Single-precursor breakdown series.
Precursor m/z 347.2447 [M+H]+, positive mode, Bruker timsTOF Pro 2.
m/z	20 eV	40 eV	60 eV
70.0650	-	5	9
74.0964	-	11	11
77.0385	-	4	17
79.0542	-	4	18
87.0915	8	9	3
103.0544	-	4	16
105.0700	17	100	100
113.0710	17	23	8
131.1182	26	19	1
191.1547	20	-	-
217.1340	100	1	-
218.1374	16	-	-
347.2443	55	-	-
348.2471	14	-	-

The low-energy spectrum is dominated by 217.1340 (C13H17N2O+), the high-energy spectrum by 105.0700 (C8H9+).
FORMULA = C19H30N4O2
SMILES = CCN(CC)C(=O)CNC(=O)NC1CCN(C(C)c2ccccc2)C1
